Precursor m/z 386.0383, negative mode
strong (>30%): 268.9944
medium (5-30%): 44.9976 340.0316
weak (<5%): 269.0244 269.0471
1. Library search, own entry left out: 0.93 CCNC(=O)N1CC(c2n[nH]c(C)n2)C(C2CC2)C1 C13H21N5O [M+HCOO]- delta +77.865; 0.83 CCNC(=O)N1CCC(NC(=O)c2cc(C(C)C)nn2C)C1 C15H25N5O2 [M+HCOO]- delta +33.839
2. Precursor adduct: [M+HCOO]-
3. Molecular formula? C14H13ClFN3O2S
4. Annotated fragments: 340.0316 C14H12ClFN3O2S-
5. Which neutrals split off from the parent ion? CH2O2 (formic acid from the adduct) to 340.0316
6. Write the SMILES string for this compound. CCNC(=O)c1nc(C(=O)NCc2ccc(F)c(Cl)c2)cs1
7. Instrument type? Orbitrap ID-X
8. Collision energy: 20% (normalized)
